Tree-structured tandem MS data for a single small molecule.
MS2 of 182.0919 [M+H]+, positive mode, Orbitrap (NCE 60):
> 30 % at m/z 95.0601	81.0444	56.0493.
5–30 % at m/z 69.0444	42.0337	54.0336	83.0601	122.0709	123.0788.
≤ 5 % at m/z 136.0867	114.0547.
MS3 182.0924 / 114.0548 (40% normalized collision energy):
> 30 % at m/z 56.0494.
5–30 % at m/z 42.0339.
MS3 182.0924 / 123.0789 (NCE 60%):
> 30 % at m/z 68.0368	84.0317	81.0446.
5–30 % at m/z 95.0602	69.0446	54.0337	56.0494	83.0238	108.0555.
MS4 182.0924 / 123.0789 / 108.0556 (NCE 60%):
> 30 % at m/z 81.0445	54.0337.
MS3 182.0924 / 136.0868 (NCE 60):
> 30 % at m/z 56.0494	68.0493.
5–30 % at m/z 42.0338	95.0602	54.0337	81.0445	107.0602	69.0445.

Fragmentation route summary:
C8H12N3O2+, minus C3H4N2 gives C5H8NO2+
C8H12N3O2+, minus C2H3O2 gives C6H9N3+, minus CH3 gives C5H6N3+
C8H12N3O2+, minus CH2O2 gives C7H10N3+
1. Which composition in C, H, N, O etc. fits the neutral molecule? C8H11N3O2
2. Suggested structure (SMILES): O=C(O)CN1CCn2ccnc2C1
